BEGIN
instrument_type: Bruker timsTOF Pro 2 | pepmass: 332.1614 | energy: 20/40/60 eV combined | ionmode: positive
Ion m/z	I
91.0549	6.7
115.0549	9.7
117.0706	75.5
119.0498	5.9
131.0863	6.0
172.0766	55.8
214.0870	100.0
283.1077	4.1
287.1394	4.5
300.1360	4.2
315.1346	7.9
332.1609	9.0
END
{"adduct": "[M+H]+", "neutral_mass": "331.1532", "precursor_ion": "C17H22N3O4+", "fragments": "315.1346 C17H19N2O4+, 214.0870 C13H12NO2+, 172.0766 C11H10NO+", "neutral_losses": "H3N (ammonia) to 315.1346", "formula": "C17H21N3O4", "rdbe": "9", "groups": "amide; methoxy; benzene ring", "smiles": "COCC(NC(=O)CCc1ncc(-c2ccc(C)cc2)o1)C(N)=O"}
